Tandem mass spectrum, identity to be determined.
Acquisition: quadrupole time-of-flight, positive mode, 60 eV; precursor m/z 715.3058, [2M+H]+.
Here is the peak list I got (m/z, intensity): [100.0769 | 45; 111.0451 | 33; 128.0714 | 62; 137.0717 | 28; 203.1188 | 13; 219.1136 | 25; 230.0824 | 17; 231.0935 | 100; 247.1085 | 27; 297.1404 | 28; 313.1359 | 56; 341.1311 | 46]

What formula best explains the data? C19H20FN3O3. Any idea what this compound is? N'-{3-[(3-fluorophenyl)carbamoyl]phenyl}hexanediamide. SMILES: N(C(=O)c1cccc(NC(=O)CCCCC(N)=O)c1)c1cccc(F)c1.
